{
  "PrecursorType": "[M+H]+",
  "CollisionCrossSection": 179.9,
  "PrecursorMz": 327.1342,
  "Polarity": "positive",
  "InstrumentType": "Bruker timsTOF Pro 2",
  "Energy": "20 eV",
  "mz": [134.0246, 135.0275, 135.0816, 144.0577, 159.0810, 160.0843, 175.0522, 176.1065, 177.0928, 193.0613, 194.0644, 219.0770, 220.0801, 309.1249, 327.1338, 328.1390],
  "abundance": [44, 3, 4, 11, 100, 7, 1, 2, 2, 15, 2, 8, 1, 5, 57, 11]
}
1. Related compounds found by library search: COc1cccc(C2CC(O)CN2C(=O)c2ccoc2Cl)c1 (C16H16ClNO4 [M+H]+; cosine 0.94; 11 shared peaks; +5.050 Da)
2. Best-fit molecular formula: C18H18N2O4
3. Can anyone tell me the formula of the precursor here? C18H19N2O4+
4. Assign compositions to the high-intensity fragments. 309.1249 C18H17N2O3+; 219.0770 C11H11N2O3+; 193.0613 C9H9N2O3+; 159.0810 C11H11O+; 144.0577 C10H8O+; 135.0816 C9H11O+; 134.0246 C7H4NO2+
5. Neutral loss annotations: H2O (water) to 309.1249
6. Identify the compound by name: 4-[4-hydroxy-2-(3-methoxyphenyl)pyrrolidine-1-carbonyl]-5-methylfuran-2-carbonitrile
7. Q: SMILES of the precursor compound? c1ccc(OC)cc1C1CC(O)CN1C(=O)c1cc(C#N)oc1C
